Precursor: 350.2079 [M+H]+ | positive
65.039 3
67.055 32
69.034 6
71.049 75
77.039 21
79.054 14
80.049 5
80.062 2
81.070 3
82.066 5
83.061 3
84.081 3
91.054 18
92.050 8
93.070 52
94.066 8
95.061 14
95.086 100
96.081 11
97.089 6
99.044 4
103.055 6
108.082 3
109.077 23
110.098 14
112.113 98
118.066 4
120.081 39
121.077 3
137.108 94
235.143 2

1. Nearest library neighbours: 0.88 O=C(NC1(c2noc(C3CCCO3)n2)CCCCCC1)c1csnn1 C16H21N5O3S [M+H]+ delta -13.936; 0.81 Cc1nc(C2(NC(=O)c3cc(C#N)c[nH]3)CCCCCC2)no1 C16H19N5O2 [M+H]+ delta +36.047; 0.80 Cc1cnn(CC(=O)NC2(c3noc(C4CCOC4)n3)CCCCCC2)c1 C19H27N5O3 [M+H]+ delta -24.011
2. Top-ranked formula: C18H27N3O4
3. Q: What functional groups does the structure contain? amide
4. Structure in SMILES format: C(=O)(NC1(c2noc(C3CCOC3)n2)CCCCCC1)C1CCCO1
5. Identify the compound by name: (2S)-N-{1-[5-(oxolan-3-yl)-1,2,4-oxadiazol-3-yl]cycloheptyl}oxolane-2-carboxamide
6. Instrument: Bruker timsTOF Pro 2
7. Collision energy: 60 eV
8. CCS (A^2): 182.6
